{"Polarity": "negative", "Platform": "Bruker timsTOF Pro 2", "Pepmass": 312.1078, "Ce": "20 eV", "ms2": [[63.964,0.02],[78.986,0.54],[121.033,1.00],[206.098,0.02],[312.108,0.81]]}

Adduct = [M-H]-
Formula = C15H20FNO3S
Precursor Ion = C15H19FNO3S-
Smiles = CCCS(=O)(=O)CC(=O)NCC1(c2cccc(F)c2)CC1
